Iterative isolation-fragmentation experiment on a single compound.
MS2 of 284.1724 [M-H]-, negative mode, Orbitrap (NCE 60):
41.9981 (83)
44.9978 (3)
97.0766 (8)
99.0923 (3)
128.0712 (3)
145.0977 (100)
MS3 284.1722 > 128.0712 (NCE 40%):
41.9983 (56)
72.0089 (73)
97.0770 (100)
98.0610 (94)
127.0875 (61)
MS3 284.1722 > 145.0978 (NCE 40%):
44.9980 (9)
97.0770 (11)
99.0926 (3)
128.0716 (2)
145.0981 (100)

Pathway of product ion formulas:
C12H22N5O3- -(C6H12N4O)-> C6H10NO2-
C12H22N5O3- -(C6H9N3O)-> C6H13N2O2-
Neutral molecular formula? C12H23N5O3. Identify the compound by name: DiZPK. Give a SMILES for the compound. CC1(CCCNC(=O)NCCCCC(N)C(=O)O)N=N1.
